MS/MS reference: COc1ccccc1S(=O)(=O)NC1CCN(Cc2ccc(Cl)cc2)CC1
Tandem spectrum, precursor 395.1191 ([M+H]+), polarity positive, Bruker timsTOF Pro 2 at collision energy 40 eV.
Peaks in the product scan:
82.065;3% C5H8N+,
125.016;100%,
208.089;11% C12H15ClN+
